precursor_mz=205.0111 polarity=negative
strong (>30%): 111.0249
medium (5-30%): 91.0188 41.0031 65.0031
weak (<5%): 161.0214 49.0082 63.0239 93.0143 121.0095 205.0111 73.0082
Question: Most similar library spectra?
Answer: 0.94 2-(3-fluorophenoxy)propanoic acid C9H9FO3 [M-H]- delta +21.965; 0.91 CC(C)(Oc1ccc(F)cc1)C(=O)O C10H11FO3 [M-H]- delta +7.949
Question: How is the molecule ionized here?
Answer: [M-H]-
Question: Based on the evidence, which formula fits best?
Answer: C8H5F3O3
Question: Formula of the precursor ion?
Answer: C8H4F3O3-
Question: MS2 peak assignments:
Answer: 161.0214 C7H4F3O-; 111.0249 C6H4FO-; 91.0188 C6H3O-
Question: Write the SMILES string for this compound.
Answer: O=C(O)c1ccc(F)cc1OC(F)F
Question: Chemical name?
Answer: 2-(difluoromethoxy)-4-fluorobenzoic acid
Question: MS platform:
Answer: Orbitrap ID-X, MSn scans merged into one pseudo-MS2
Question: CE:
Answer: NCE 15/20/40/60 merged
